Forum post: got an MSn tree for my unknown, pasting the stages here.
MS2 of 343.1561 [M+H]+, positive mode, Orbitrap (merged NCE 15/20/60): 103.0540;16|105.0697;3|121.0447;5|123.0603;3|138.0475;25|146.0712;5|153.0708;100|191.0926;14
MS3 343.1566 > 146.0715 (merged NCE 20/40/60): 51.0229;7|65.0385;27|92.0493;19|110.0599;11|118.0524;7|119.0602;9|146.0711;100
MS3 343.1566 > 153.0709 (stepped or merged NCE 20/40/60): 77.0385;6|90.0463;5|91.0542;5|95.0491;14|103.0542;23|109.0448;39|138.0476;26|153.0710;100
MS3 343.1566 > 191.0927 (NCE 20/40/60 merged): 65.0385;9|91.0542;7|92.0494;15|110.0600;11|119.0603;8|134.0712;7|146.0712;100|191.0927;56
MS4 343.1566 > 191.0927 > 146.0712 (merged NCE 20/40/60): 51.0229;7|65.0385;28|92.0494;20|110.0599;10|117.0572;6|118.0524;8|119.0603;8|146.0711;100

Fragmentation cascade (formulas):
C18H20FN4O2+ -(C10H12FNO2)-> C8H8N3+
C18H20FN4O2+ -(C9H10N4O)-> C9H10FO+
C18H20FN4O2+ -(C9H9FO)-> C9H11N4O+ -(CH3NO)-> C8H8N3+
Q: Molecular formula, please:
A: C18H19FN4O2
Q: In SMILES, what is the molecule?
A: COc1ccc(C(C)NC(=O)Cn2nc(C)c3cccnc32)cc1F
